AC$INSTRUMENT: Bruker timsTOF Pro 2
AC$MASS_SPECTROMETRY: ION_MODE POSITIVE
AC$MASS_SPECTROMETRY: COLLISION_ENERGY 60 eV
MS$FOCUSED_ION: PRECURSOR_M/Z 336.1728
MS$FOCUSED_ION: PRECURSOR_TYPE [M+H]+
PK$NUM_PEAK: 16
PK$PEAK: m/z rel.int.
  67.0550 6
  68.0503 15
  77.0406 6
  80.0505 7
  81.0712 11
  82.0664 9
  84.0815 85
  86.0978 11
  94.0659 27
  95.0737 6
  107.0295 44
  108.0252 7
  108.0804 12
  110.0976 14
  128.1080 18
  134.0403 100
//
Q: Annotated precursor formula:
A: C17H23FN3O3+
Q: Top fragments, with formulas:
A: 134.0403 C8H5FN+; 107.0295 C7H4F+; 84.0815 C5H10N+
Q: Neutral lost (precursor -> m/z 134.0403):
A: C9H18N2O3
Q: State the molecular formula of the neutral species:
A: C17H22FN3O3
Q: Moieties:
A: methoxy; nitrile; urea; benzene ring; morpholine; aryl fluoride
Q: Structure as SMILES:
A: COCC1CN(C(=O)NCc2ccc(C#N)c(F)c2)CC(C)(C)O1
